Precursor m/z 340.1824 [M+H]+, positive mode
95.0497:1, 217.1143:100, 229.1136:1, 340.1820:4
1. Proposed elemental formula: C20H22FN3O
2. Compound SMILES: CC(C)C#CC(=O)N1CC(C)(C)C1c1nccn1-c1cccc(F)c1
3. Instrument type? Bruker timsTOF Pro 2
4. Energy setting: 20 eV
5. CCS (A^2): 185.4
